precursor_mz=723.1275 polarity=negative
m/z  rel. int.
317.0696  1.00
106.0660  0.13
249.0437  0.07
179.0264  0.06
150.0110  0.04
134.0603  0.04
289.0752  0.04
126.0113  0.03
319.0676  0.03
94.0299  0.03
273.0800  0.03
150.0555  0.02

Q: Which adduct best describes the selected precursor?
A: [2M-H]-
Q: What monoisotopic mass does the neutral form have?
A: 362.0669
Q: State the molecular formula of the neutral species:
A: C17H15ClN2O5
Q: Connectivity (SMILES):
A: O=C(O)c1ccc(C(=O)NC2CCCN(c3ccccc3Cl)C2=O)o1
Q: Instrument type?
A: Bruker timsTOF Pro 2
Q: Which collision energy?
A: 60 eV
Q: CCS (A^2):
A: 258.3
